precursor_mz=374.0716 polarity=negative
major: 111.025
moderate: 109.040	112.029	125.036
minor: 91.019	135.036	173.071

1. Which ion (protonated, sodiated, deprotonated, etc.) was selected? [M-H]-
2. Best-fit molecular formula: C18H15ClFN3O3
3. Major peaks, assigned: 111.025 C6H4FO-
4. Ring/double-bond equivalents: 12
5. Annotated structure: CCC(Oc1ccccc1F)C(=O)Nc1nonc1-c1ccc(Cl)cc1
6. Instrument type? Bruker timsTOF Pro 2
7. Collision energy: 40 eV
8. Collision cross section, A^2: 181.7
